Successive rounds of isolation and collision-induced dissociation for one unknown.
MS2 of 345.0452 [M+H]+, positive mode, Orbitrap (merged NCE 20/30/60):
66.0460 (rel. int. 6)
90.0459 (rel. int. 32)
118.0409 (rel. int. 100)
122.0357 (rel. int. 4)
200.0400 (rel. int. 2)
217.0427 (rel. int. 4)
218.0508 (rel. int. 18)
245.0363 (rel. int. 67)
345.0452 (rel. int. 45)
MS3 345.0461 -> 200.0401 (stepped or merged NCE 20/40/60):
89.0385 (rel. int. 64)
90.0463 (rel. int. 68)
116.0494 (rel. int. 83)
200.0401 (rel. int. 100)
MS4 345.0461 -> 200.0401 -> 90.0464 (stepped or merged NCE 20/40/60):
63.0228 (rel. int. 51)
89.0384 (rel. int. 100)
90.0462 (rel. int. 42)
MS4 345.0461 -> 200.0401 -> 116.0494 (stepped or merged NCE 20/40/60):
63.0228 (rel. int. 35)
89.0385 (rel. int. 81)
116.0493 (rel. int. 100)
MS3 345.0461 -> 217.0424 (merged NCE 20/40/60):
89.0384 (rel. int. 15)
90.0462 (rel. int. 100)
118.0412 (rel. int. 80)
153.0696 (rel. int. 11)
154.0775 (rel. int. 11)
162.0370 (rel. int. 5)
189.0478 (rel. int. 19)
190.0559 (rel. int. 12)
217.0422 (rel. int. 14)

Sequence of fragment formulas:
C17H14ClN2O2S+ -(C6H6ClO2)-> C11H8N2S+ -(C4H2N2S)-> C7H6+
C17H14ClN2O2S+ -(C6H6ClO2)-> C11H8N2S+ -(C3H2NS)-> C8H6N+
C17H14ClN2O2S+ -(C6H5ClO)-> C11H9N2OS+
Formula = C17H13ClN2O2S
Smiles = O=C(Nc1nccs1)c1ccc(COc2ccc(Cl)cc2)cc1
